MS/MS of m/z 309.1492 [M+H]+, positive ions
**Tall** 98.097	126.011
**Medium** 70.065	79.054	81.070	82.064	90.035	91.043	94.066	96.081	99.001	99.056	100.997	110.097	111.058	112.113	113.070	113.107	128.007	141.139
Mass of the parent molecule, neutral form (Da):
308.1404
Possible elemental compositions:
C14H26Cl2N2O (-1.0 ppm), C20H20O3 (+2.2 ppm), C18H22F2S (+2.9 ppm), C15H21ClN4O (+5.0 ppm); 35 CHNOPSFCl formulas within 10 ppm
Formula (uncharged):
C15H21ClN4O
Structure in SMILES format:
CN1C2CCC1CN(C(=O)NCc1ccc(Cl)cn1)CC2
MS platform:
Bruker timsTOF Pro 2
CE:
60 eV
CCS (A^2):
171.7
